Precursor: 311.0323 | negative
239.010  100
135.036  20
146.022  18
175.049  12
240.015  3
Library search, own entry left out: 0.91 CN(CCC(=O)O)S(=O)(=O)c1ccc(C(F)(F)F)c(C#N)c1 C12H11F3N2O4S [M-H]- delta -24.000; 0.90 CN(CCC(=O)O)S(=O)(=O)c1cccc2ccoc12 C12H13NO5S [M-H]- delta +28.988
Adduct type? [M-H]-
Formula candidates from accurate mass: C10H11F3N2O4S (+1.3 ppm), C13H10F2N2O3S (+5.0 ppm), C7H13Cl2F3N4O2 (+9.0 ppm); 91 CHNOPSFCl formulas within 10 ppm
What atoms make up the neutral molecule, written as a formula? C10H11F3N2O4S
Seeing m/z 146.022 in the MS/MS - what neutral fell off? C4H7NO4S
Give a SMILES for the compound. CN(CCC(=O)O)S(=O)(=O)c1cccnc1C(F)(F)F
Chemical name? 3-[N-methyl-2-(trifluoromethyl)pyridine-3-sulfonamido]propanoic acid
Which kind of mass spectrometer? Bruker timsTOF Pro 2
Collision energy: stepped 20/40/60 eV
Collision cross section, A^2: 166.0
